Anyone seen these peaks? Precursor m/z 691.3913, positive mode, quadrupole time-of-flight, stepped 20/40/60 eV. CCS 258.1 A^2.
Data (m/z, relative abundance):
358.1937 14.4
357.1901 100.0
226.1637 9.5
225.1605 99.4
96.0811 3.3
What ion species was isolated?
[2M+Na]+
Which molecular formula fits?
C17H26N4O3
Which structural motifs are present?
amide; alcohol; tertiary amine; piperidine
Candidate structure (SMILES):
O=C(NC1CCCN(Cc2noc(C3CC3)n2)C1)C1(O)CCCC1
